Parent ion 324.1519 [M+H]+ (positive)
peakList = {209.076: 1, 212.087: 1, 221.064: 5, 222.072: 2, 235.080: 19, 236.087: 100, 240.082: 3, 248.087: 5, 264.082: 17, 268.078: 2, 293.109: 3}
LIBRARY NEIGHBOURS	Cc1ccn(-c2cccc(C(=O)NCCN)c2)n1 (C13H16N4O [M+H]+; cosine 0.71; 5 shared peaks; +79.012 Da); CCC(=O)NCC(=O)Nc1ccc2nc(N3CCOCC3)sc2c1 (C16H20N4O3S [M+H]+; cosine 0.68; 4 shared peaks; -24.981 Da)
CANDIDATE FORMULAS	C7H21F3N7O2P (-0.1 ppm), C8H21ClF3N7O (-0.6 ppm), C19H18FN3O (+3.8 ppm); 20 CHNOPSFCl formulas within 5 ppm
FORMULA	C19H18FN3O
CLASS	Organoheterocyclic compounds > Indoles and derivatives > Indoles
SMILES	CNCc1ccc(-c2[nH]c3cc(F)cc4c3c2CCNC4=O)cc1
NAME	Rucaparib
INSTRUMENT	Orbitrap ID-X
COLLISION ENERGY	60% (normalized)
